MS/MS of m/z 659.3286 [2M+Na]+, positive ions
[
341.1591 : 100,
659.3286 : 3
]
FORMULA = C16H22N4O3
INSTRUMENT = Bruker timsTOF Pro 2
COLLISION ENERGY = 20 eV
CCS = 280.7
